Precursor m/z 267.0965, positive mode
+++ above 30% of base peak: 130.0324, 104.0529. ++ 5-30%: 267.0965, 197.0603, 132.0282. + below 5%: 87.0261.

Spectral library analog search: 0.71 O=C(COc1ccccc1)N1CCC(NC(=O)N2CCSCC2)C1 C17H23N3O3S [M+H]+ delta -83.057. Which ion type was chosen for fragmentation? [M+H-CH3OH]+. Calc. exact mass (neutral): 298.1151. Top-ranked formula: C14H19FN2O2S. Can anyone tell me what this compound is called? N-[2-(4-fluorophenyl)-2-methoxyethyl]thiomorpholine-4-carboxamide. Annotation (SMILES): COC(CNC(=O)N1CCSCC1)c1ccc(F)cc1. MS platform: Bruker timsTOF Pro 2. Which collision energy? 20 eV. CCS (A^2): 160.4.
